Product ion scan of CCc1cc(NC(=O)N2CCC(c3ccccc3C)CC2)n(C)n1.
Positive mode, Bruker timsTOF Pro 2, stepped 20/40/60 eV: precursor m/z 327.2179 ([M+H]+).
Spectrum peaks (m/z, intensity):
#Ion m/z | height
152.083 | 999
176.144 | 227
124.051 | 196
327.218 | 168
105.070 | 23
96.056 | 22
CCS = 191.8
